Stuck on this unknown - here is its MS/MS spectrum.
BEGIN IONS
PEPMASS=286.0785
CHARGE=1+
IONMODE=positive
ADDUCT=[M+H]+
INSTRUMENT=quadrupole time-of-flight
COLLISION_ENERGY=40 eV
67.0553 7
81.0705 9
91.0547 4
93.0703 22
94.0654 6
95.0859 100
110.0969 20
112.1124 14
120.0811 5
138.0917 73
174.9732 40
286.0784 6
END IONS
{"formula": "C12H16ClN3OS", "smiles": "Cc1nsc(NC(=O)N2CC3CCC2CC3)c1Cl", "name": "N-(4-chloro-3-methyl-1,2-thiazol-5-yl)-2-azabicyclo[2.2.2]octane-2-carboxamide"}
